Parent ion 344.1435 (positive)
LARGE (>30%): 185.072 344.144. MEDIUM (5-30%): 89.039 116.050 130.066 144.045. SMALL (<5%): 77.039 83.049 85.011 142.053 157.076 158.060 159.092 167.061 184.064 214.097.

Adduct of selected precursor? [M+H]+
What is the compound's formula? C18H21N3O2S
Which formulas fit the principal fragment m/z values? 185.072 C11H9N2O+; 157.076 C10H9N2+; 83.049 C5H7O+
Single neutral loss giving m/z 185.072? C7H13NOS
Unsaturation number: 10
Annotated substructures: amide, thioether, benzene ring, pyrazole
Structure, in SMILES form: Cc1cc(C(=O)N2CCSC3COCCC32)nn1-c1ccccc1
Which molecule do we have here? 5-methyl-3-{octahydropyrano[3,4-b][1,4]thiazine-1-carbonyl}-1-phenyl-1H-pyrazole
Instrument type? Bruker timsTOF Pro 2
Which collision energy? 20/40/60 eV combined
Collision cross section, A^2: 181.9
